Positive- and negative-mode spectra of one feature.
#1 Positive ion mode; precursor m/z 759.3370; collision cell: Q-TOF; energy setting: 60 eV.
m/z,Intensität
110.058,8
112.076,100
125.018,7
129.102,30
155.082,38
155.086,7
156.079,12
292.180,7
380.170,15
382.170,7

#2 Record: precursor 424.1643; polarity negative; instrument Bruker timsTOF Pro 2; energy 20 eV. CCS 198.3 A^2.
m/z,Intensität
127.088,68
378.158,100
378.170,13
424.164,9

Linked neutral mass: 379.1649 from 759.3370 as [2M+H]+, 379.1661 from 424.1643 as [M+HCOO]-
formula	C19H26ClN3O3
fragments	from the [2M+H]+ precursor, 155.086 C12H11+, 155.082 C7H11N2O2+, 129.102 C6H13N2O+, 112.076 C6H10NO+, 110.058 C6H8NO+
smiles	NC(=O)C1CCN(C(=O)NCC2(c3cccc(Cl)c3)CCOCC2)CC1
